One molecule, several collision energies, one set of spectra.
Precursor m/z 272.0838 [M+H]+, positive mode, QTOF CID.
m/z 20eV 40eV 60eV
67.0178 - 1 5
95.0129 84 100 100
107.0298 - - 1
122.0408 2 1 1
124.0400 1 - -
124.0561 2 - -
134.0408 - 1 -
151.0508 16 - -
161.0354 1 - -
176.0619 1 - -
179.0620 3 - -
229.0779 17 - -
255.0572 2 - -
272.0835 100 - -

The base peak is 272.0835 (C14H11FN3O2+) when the collision energy is low and 95.0129 (C5H3O2+) when it is high.
Question: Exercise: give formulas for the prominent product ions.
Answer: 95.0129 C5H3O2+
Question: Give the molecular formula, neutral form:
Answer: C14H10FN3O2
Question: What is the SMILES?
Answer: O=C(Nc1cnn(-c2ccccc2F)c1)c1ccoc1
